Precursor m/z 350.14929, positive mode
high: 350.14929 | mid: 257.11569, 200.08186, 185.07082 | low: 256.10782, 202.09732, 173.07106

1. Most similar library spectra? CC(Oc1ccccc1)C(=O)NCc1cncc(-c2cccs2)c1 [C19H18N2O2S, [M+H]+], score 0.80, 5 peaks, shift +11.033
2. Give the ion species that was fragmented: [M+H]+
3. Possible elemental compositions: C8H19F4N9S (0.0 ppm), C12H23N5O5S (+0.1 ppm), C20H19N3O3 (-1.8 ppm), C15H19F4N3O2 (+1.9 ppm), C9H24FN5O6S (-3.2 ppm); 31 CHNOPSFCl formulas within 5 ppm
4. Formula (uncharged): C20H19N3O3
5. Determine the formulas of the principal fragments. 202.09732 C11H12N3O+, 200.08186 C11H10N3O+, 185.07082 C11H9N2O+, 173.07106 C10H9N2O+
6. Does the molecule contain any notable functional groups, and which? amide, benzene ring, pyridine, pyrimidine
7. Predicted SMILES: N1(C(=O)C(C)Oc2ccccc2)CCc2nc3ccccn3c(=O)c2C1
8. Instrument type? Orbitrap ID-X
9. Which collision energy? 20% (normalized)
